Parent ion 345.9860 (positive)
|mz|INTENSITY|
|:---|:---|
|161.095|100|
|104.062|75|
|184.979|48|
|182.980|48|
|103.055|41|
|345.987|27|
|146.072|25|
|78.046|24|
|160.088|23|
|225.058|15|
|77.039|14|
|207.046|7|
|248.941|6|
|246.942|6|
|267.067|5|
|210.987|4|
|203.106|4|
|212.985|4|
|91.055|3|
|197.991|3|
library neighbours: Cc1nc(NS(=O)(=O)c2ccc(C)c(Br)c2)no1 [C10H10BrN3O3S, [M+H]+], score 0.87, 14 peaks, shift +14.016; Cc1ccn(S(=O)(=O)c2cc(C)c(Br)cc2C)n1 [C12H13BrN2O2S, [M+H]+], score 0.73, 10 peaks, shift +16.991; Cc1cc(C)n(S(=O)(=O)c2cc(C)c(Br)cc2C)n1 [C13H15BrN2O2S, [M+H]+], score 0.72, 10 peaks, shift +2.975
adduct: [M+H]+
formula: C11H12BrN3O3S
smiles: c1(C)cc(Br)c(C)cc1S(=O)(=O)Nc1noc(C)n1
instrument: Bruker timsTOF Pro 2
collision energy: stepped 20/40/60 eV
ccs: 168.0
